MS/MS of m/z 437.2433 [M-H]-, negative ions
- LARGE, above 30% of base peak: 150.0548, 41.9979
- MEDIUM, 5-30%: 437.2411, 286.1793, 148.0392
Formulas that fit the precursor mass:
C19H39FN4O2S2 (+1.7 ppm), C20H39ClN2O6 (+2.1 ppm), C24H36F2N2OS (-2.4 ppm), C26H34N2O4 (-2.9 ppm), C19H34ClF3N6 (+4.6 ppm); 42 CHNOPSFCl formulas within 5 ppm
Which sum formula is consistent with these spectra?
C26H34N2O4
Determine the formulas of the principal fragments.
286.1793 C18H24NO2-, 150.0548 C8H8NO2-, 148.0392 C8H6NO2-, 41.9979 CNO-
Characteristic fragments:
41.9979 = cyanate
Which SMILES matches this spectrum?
COc1ccc(C(=O)NCC2(C)CC(NC(=O)c3ccc(OC)cc3)CC(C)(C)C2)cc1
MS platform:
Orbitrap ID-X
Collision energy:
45% (normalized)
